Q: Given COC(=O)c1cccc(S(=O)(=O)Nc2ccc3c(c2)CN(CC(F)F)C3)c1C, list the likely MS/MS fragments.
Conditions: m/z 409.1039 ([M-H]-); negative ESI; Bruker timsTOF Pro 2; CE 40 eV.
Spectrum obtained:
196.0806:14 197.0892:15[C10H11F2N2-] 213.0229:10[C9H9O4S-] 342.0683:11[C17H14N2O4S-] 343.0767:14[C17H15N2O4S-] 345.1414:24 407.0874:12 409.1056:100[C19H19F2N2O4S-]
CCS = 269.7
